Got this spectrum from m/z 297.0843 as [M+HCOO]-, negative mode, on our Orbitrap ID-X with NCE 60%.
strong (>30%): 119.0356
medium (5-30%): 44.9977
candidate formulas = C10H12N4O4 (+1.0 ppm), C8H14F2N4OS (+1.8 ppm), C7H13FN4O5 (-3.6 ppm), C11H8N8 (-4.3 ppm); 6 CHNOPSFCl formulas within 5 ppm
formula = C10H12N4O4
np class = Carbohydrates > Nucleosides
smiles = OCC1OC(n2cnc3cncnc32)C(O)C1O
name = Nebularine
reported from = Phellinus igniarius, Streptomyces yokosukanensis, Streptomyces sparsogenes
